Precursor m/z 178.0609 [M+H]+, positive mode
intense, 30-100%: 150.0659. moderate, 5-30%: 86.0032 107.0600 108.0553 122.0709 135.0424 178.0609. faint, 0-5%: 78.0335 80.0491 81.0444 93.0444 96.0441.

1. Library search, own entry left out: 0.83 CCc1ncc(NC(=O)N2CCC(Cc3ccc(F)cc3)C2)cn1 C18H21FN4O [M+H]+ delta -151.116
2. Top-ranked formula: C8H7N3O2
3. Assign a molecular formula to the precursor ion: C8H8N3O2+
4. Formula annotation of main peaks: 150.0659 C7H8N3O+; 135.0424 C6H5N3O+
5. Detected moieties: carboxylic acid, pyridine, imidazole
6. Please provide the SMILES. Cn1c(C(=O)O)nc2ncccc21
7. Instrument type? Orbitrap ID-X
8. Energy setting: NCE 45
